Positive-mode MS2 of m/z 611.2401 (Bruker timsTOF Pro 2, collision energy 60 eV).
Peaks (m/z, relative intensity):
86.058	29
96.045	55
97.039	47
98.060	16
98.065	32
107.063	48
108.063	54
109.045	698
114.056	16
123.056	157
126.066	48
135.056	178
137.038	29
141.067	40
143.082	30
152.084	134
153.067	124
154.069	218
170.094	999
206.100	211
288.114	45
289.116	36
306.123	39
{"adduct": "[2M+H]+", "formula": "C15H16FN3O3", "fragments": "126.066 C5H8N3O+; 109.045 C7H6F+; 97.039 C4H5N2O+", "groups": "amide, benzene ring, pyrazole, aryl fluoride", "smiles": "C1(NC(=O)Cc2ccccc2F)COCC1Oc1cn[nH]c1"}
